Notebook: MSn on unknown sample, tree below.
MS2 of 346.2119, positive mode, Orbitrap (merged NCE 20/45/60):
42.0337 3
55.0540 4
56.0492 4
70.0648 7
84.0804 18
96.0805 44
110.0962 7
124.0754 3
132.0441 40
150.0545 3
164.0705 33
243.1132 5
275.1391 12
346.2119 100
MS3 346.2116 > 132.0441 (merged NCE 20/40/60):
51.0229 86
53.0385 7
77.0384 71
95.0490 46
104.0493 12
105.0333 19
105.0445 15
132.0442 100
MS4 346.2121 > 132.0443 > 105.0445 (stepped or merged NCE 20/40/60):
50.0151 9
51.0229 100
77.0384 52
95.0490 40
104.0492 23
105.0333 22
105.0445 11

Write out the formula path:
C19H28N3O3+ -(C11H22N2O2)-> C8H6NO+
Ion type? [M+H]+
Elemental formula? C19H27N3O3
In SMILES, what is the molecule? COC(=O)c1ccccc1NC(=O)CN1CCC(N2CCCC2)CC1
